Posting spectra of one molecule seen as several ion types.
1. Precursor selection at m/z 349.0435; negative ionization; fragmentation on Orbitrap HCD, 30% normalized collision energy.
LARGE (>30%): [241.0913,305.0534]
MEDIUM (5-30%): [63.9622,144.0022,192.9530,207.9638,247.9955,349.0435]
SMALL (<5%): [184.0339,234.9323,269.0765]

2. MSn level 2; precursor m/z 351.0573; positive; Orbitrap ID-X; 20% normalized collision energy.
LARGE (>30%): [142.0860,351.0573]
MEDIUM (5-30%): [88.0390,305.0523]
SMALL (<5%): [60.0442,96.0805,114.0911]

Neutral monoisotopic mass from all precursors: 350.0508 from 349.0435 as [M-H]-; 350.0500 from 351.0573 as [M+H]+.
Formula	C13H16ClFN2O4S
Fragments	from the [M-H]- precursor, 305.0534 C12H15ClFN2O2S-, 247.9955 C9H8ClFNO2S-, 207.9638 C6H4ClFNO2S-, 192.9530 C6H3ClFO2S-, 63.9622 O2S-
Smiles	O=C(O)CN1CCC(NS(=O)(=O)c2cc(F)cc(Cl)c2)CC1
